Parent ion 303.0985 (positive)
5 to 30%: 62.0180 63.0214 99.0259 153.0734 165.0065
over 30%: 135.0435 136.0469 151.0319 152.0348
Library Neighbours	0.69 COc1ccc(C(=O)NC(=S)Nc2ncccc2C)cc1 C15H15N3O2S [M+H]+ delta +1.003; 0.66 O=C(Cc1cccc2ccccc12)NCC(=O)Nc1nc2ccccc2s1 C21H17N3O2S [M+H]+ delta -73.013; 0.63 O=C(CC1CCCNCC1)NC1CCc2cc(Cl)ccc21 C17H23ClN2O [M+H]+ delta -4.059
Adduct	[M+H-H2O]+
Formula	C15H16N2O6
Fragments	165.0065 C7H3NO4+
Rdbe	9
Smiles	O(CC(=O)Nc1cc(C)on1)C(=O)C1C2CC3OC(=O)C1C3C2
Name	2-[(5-methyl-1,2-oxazol-3-yl)amino]-2-oxoethyl 2-oxohexahydro-2H-3,5-methanocyclopenta[b]furan-7-carboxylate
Instrument	Orbitrap ID-X
Collision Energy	NCE 30
